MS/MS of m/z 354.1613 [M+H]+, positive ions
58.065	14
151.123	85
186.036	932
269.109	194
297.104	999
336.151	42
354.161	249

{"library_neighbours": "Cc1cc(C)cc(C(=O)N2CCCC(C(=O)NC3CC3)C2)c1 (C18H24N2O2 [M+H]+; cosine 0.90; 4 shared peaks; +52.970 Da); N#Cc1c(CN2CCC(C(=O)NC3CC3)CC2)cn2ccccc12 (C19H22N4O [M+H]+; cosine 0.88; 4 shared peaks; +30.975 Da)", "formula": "C17H21F2N3O3", "neutral_losses": "H2O (water) to 336.151", "smiles": "O=C(NC1CC1)C1CCCN(C(=O)c2cccnc2OCC(F)F)C1", "instrument": "Orbitrap ID-X", "collision_energy": "NCE 20"}
